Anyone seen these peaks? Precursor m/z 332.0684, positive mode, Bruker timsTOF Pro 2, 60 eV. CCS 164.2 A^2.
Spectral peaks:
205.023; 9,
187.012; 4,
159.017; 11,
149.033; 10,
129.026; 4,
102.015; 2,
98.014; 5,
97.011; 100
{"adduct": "[M+H]+", "formula": "C13H12F3N3O2S", "groups": "urea; pyridine; thiophene; trifluoromethyl", "smiles": "c1(C(F)(F)F)c[nH]c(=O)c(NC(=O)N(C)Cc2ccsc2)c1"}
